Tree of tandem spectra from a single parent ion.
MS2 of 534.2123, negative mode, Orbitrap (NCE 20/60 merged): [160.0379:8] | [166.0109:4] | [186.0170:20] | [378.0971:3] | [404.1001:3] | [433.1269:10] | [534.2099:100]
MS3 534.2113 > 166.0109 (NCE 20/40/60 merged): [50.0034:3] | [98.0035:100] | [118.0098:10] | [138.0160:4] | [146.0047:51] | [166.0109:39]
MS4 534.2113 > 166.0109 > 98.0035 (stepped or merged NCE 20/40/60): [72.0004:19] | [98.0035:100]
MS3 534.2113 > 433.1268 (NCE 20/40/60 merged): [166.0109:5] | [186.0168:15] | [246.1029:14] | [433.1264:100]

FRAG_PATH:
C29H27F3N5O2- -(C21H25FN4O)-> C8H2F2NO- -(CH2F2O)-> C7N-
Precursor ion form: [M-H]-
Chemical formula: C29H28F3N5O2
Assigned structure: Cc1ccc(C(=O)Nc2cccc(C(F)(F)F)c2)cc1-c1ccc2nc(NCCN3CCOCC3)ncc2c1
Compound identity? AMG-47a
